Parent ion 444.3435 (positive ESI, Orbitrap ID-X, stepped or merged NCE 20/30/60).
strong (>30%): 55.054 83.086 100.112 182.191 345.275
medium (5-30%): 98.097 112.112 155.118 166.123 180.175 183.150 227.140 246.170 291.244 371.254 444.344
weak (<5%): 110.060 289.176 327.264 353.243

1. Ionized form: [M+H]+
2. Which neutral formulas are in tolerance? C23H45N3O5 (+0.7 ppm), C24H49N3S2 (-1.3 ppm), C26H44F3NO (-2.9 ppm), C16H42FN9O4 (+4.2 ppm), C21H42FN7O2 (-4.9 ppm); 10 CHNOPSFCl formulas within 5 ppm
3. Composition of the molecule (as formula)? C23H45N3O5
4. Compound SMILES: CC(C)(C)NC(=O)N(CCCCCCN1CC(O)C(O)C(O)C1CO)C1CCCCC1
